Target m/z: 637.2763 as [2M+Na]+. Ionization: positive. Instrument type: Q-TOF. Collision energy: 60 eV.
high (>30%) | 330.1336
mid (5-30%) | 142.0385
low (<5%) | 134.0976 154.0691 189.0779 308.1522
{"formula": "C17H17N5O", "name": "4-{imidazo[1,2-a]pyrazine-8-carbonyl}-1-methyl-2,3,4,5-tetrahydro-1H-1,4-benzodiazepine", "smiles": "C(=O)(c1nccn2ccnc12)N1CCN(C)c2ccccc2C1"}
